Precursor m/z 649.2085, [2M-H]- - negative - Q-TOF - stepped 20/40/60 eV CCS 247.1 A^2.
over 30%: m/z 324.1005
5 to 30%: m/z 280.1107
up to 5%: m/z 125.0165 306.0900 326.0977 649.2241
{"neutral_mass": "325.1081", "formula": "C16H20ClNO4", "fragments": "324.1005 C16H19ClNO4-; 280.1107 C15H19ClNO2-", "smiles": "Cc1cc(C(=O)NCC2(CC(=O)O)CCOCC2)ccc1Cl", "name": "2-(4-{[(4-chloro-3-methylphenyl)formamido]methyl}oxan-4-yl)acetic acid"}
